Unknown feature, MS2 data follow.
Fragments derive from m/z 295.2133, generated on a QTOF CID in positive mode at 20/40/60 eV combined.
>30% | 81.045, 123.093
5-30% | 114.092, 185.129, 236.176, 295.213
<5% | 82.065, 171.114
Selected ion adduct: [M+H]+. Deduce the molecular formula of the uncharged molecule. C15H26N4O2. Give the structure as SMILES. CNC(=O)C1(COC)CCCN1Cc1ccnn1C(C)C.
